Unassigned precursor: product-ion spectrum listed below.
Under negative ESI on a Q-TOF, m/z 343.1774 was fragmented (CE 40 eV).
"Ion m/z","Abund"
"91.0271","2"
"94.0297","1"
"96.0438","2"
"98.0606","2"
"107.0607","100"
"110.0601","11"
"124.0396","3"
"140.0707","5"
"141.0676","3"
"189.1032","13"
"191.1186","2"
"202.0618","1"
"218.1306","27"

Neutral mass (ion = [M-H]-): 343.1774 + 1.0073 = 344.1847 Da.
Formula: C18H24N4O3, -0.5 ppm, RDBE 9 (one of 44 candidates at 10 ppm).
Explained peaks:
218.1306 C12H16N3O-, loss of C6H7NO2
189.1032 C11H13N2O-, loss of C7H10N2O2
140.0707 C7H10NO2-, loss of C11H13N3O
124.0396 C6H6NO2-, loss of C12H17N3O
110.0601 C6H8NO-, loss of C12H15N3O2
107.0607 C6H7N2-, loss of C12H16N2O3
Bond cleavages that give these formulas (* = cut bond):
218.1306 *N1CCCC(C(=O)Nc2cccc(C)n2)C1
140.0707 *C(=O)C1CCCN(C(*)=O)C1
124.0396 *C(=O)C1CCCC(=O)N1
107.0607 *Nc1cccc(C)n1
Our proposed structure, Cc1cccc(NC(=O)C2CCCN(C(=O)C3CCCC(=O)N3)C2)n1, matches the formula C18H24N4O3.
